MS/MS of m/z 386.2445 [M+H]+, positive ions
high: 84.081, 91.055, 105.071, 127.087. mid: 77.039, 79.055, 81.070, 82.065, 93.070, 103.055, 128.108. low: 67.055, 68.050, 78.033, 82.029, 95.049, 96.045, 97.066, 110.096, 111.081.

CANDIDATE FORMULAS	C22H31N3O3 (+1.8 ppm), C14H35N5O5S (+3.5 ppm), C19H32F5NO (-8.3 ppm); 45 CHNOPSFCl formulas within 10 ppm
FORMULA	C22H31N3O3
SMILES	O=C(CCc1ccccc1)N1CCC(NC(=O)N2CC3(CCOCC3)C2)CC1
INSTRUMENT	Bruker timsTOF Pro 2
COLLISION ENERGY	60 eV
CCS	198.0
